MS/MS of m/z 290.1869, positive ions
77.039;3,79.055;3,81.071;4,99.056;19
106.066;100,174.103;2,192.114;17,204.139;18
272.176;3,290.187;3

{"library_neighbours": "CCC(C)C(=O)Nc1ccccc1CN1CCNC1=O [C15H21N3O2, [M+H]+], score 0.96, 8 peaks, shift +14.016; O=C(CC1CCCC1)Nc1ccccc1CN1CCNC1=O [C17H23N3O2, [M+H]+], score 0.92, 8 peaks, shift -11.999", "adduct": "[M+H]+", "formula": "C16H23N3O2", "smiles": "CC(C)CCC(=O)Nc1ccccc1CN1CCNC1=O", "instrument": "Bruker timsTOF Pro 2", "collision_energy": "stepped 20/40/60 eV", "ccs": "170.8"}
